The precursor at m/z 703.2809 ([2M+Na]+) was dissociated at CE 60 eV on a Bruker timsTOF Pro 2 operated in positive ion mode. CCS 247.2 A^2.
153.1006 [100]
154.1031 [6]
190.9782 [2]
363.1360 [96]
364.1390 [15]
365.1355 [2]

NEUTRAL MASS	340.1457
FORMULA	C16H24N2O4S
FRAGMENTS	153.1006 C6H14N2NaO+
SMILES	CCN(CC(=O)N(C)C)C(=O)c1ccccc1S(=O)(=O)C(C)C
